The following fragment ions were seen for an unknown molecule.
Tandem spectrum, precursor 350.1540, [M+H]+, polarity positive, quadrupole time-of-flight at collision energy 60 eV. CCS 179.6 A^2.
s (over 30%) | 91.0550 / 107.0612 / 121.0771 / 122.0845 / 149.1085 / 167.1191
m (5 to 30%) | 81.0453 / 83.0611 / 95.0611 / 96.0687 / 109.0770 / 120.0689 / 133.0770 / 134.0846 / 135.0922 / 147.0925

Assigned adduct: [M+H]+. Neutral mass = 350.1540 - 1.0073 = 349.1467 Da.
Accurate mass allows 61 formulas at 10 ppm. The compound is C17H23N3O3S (+2.0 ppm, 8 rings plus double bonds).
Explained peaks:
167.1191 C9H15N2O+, loss of C8H9NO2S
149.1085 C9H13N2+, loss of C8H11NO3S
133.0770 C8H9N2+, loss of C9H15NO3S
122.0845 C7H10N2+, loss of C10H14NO3S
121.0771 C7H9N2+, loss of C10H15NO3S
120.0689 C7H8N2+, loss of C10H16NO3S
107.0612 C6H7N2+, loss of C11H17NO3S
95.0611 C5H7N2+, loss of C12H17NO3S
91.0550 C7H7+, loss of C10H17N3O3S
The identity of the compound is Cc1ccc(S(=O)(=O)NCC2CCCOC2c2nccn2C)cc1, formula C17H23N3O3S.
